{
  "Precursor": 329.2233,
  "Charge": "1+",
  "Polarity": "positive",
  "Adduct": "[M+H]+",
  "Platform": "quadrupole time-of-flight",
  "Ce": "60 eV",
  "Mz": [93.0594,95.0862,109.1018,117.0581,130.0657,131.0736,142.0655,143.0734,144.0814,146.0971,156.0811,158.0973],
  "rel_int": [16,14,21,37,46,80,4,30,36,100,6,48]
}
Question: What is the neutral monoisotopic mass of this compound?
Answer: 328.2151
Question: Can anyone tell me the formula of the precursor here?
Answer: C20H29N2O2+
Question: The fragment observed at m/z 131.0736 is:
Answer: C9H9N+
Question: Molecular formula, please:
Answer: C20H28N2O2
Question: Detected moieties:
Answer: amide; alcohol; pyridine; piperidine
Question: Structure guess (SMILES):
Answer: C1CC(O)(Cc2ccccn2)CCN1C(=O)CC1CC2CCC1C2
